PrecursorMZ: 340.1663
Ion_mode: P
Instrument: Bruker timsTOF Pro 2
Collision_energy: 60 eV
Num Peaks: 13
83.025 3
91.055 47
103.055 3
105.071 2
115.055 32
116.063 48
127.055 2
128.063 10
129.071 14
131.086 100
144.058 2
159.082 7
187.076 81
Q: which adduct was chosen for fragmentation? [M+H]+. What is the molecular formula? C19H21N3O3. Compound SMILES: Cc1noc(C2CCCN2C(=O)c2oc3c(C)ccc(C)c3c2C)n1.
